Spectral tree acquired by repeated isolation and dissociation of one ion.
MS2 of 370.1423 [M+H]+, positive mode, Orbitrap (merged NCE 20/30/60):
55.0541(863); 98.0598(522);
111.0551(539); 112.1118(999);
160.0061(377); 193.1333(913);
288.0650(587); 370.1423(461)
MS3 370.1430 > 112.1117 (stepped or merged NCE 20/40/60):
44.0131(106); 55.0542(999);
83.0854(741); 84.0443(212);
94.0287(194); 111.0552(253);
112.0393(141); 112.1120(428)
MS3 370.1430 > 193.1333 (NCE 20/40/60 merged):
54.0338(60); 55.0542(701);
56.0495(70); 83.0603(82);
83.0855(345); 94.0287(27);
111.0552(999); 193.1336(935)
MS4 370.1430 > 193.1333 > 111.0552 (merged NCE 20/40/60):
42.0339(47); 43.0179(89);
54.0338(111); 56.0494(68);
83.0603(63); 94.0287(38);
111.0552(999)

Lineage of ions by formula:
C16H24N3O5S+ -(C9H10N2O5S)-> C7H14N+
C16H24N3O5S+ -(C5H7NO4S)-> C11H17N2O+ -(C6H10)-> C5H7N2O+
Formula: C16H23N3O5S
Smiles: Cc1noc(C)c1S(=O)(=O)NC(=O)C1CC(=O)N(C2CCCCC2)C1
